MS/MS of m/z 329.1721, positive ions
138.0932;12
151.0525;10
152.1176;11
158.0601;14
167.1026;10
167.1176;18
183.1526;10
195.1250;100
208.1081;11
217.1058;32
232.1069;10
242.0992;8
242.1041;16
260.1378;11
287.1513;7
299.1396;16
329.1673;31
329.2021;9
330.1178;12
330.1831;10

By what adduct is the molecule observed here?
[M+Na]+
Give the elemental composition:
C14H22N6O2
Connectivity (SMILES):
CCCc1nc(CN2CCCC(O)(Cn3ccnn3)C2)no1
Name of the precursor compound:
1-[(5-propyl-1,2,4-oxadiazol-3-yl)methyl]-3-[(1H-1,2,3-triazol-1-yl)methyl]piperidin-3-ol
Which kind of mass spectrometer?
Bruker timsTOF Pro 2
Collision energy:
20 eV
CCS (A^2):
193.1
